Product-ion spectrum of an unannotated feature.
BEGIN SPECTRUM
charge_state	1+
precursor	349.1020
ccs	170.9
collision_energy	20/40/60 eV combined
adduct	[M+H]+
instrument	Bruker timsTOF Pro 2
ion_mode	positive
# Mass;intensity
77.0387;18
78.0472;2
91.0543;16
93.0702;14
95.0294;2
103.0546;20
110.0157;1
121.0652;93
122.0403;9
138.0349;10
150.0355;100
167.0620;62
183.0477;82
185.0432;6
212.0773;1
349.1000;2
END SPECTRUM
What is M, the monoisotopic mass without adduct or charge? 348.0944
Proposed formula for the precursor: C17H18FN2O3S+
What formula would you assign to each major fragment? 183.0477 C9H11O2S+, 167.0620 C8H8FN2O+, 150.0355 C8H5FNO+, 138.0349 C7H5FNO+, 122.0403 C7H5FN+, 103.0546 C8H7+, 91.0543 C7H7+, 77.0387 C6H5+
Ion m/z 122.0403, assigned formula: C7H5FN+
Loss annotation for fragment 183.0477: C8H7FN2O
Is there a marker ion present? 91.0543 = benzyl/tropylium, 77.0387 = phenyl
Which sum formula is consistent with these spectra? C17H17FN2O3S
Unsaturation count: 10
Moieties: secondary amine, benzene ring, aryl fluoride
Propose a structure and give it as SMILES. CC(NCc1nc2ccc(F)cc2o1)c1ccc(S(C)(=O)=O)cc1
Known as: [(6-fluoro-1,3-benzoxazol-2-yl)methyl][1-(4-methanesulfonylphenyl)ethyl]amine
